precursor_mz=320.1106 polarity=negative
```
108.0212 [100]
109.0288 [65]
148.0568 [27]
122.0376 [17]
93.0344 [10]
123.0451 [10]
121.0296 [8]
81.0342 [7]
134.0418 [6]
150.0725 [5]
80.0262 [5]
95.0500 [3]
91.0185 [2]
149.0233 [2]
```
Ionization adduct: [M-H]-
Candidate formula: C17H17F2NO3
Compound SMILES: CC(CNC(=O)COc1ccccc1O)c1ccc(F)cc1F
MS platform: Bruker timsTOF Pro 2
CE: 60 eV
Collision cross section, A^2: 169.1
